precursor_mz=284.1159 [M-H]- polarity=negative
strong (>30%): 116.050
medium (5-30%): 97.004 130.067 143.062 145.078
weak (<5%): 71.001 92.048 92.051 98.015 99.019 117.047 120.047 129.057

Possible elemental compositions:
C14H15N5O2 (+2.1 ppm), C9H16ClN9 (+5.1 ppm), C9H15F4N5O (+6.7 ppm), C10H21ClFN3O3 (-8.3 ppm); 21 CHNOPSFCl formulas within 10 ppm
What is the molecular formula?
C14H15N5O2
Annotated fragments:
130.067 C9H8N-, 116.050 C8H6N-, 97.004 C3HN2O2-
What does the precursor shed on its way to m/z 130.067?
C5H6N4O2
Q: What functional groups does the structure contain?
amide, urea, benzene ring, pyrazole
Predicted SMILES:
O=C1NCC(C(=O)NCc2ccccc2-n2cccn2)N1
MS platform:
Bruker timsTOF Pro 2
Which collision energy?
60 eV
